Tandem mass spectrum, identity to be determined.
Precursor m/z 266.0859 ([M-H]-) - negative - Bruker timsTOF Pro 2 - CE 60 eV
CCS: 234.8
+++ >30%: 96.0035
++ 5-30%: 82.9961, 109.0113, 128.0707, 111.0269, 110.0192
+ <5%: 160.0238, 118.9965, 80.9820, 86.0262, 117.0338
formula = C13H17NO3S
name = 2-cyclopropyl-2-[3-(thiophen-3-yl)propanamido]propanoic acid
smiles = CC(NC(=O)CCc1ccsc1)(C(=O)O)C1CC1
